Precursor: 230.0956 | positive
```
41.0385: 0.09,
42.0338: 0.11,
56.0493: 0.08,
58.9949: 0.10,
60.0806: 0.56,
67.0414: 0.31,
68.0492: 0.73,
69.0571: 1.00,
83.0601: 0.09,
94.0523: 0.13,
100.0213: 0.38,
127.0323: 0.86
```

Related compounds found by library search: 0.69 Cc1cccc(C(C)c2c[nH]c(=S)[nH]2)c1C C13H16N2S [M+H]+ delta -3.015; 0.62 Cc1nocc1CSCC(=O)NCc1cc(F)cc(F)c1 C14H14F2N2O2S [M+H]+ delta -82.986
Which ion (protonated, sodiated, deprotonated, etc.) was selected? [M]+
Formula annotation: C9H16N3O2S+
Determine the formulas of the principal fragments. 127.0323 C5H7N2S+; 69.0571 C4H7N+; 68.0492 C4H6N+; 67.0414 C4H5N+; 60.0806 C3H10N+
Biosynthetic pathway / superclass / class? Alkaloids > Histidine alkaloids
Molecular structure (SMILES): C[N+](C)(C)C(Cc1c[nH]c(=S)[nH]1)C(=O)O
Identity: trimethyl-[(2S)-1-oxidanyl-1-oxidanylidene-3-(2-sulfanylidene-1,3-dihydroimidazol-4-yl)propan-2-yl]azanium
Biological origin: Caenorhabditis elegans
Instrument: Orbitrap ID-X
CE: 60% (normalized)
